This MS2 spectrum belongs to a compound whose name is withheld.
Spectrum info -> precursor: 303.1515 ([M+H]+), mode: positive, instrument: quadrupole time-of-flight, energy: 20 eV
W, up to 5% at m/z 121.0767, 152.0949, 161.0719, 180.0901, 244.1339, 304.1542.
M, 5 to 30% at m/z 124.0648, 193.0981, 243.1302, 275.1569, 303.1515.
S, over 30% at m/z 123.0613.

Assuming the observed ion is [M+H]+, M is 303.1515 - 1.0073 = 302.1442 Da.
Formula: C17H19FN2O2, +3.9 ppm, RDBE 9 (one of 34 candidates at 10 ppm).
Fragment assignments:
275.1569 C16H20FN2O+, loss of carbon monoxide (CO)
243.1302 C15H16FN2+, loss of C2H4O2
193.0981 C10H13N2O2+, loss of C7H7F
180.0901 C9H12N2O2+, loss of C8H8F
123.0613 C8H8F+, loss of C9H12N2O2
Each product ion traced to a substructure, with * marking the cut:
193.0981 *CNc1cccc(NC(=O)COC)c1
180.0901 *Nc1cccc(NC(=O)COC)c1
123.0613 *Cc1cc(F)ccc1C
The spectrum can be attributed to N-(3-{[(5-fluoro-2-methylphenyl)methyl]amino}phenyl)-2-methoxyacetamide, C17H19FN2O2, COCC(=O)Nc1cccc(NCc2cc(F)ccc2C)c1.
